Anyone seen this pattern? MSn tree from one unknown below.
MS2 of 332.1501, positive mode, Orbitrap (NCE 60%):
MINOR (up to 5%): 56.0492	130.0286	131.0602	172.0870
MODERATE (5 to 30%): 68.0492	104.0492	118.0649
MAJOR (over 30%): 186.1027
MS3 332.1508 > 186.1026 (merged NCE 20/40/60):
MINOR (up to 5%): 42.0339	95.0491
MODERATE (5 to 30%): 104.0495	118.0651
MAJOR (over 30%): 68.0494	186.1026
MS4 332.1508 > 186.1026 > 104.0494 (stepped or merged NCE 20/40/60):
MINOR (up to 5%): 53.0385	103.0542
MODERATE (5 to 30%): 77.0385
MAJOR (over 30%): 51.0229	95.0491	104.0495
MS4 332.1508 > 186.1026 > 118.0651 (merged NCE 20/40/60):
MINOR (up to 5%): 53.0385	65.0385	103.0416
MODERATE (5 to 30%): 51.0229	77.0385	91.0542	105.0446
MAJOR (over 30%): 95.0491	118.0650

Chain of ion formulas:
C19H18N5O+ -(C8H6N2O)-> C11H12N3+ -(C4H6N2)-> C7H6N+
C19H18N5O+ -(C8H6N2O)-> C11H12N3+ -(C3H4N2)-> C8H8N+
1. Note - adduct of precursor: [M+H]+
2. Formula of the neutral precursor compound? C19H17N5O
3. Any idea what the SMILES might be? c1(C(=O)NCCc2nnc(-c3ccccc3)n2C)cccc(C#N)c1
